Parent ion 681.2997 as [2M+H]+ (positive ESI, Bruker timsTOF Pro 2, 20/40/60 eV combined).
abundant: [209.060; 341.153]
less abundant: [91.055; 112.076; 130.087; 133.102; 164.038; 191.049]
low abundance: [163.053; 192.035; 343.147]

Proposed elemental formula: C16H24N2O4S
What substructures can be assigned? carboxylic acid, sulfonamide, benzene ring, piperidine
Structure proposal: CCCC(NS(=O)(=O)N1CCC(C(=O)O)CC1)c1ccccc1
Library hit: 1-[(1-phenylbutyl)sulfamoyl]piperidine-4-carboxylic acid
